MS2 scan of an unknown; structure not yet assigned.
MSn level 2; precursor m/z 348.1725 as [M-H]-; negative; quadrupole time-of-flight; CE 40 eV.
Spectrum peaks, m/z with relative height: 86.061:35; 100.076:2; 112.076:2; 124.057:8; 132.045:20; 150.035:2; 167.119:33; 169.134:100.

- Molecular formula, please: C18H24FN3O3
- Annotated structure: Cc1ccc(F)c(NC(=O)C(=O)N2CCCC(NC(=O)C(C)C)C2)c1
